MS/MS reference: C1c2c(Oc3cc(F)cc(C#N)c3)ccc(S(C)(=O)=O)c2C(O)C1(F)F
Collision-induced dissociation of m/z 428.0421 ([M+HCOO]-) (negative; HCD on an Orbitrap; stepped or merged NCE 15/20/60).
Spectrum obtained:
44.998 13%, 136.020 33%, 158.037 2%, 163.020 9%, 282.036 3%, 362.029 100%
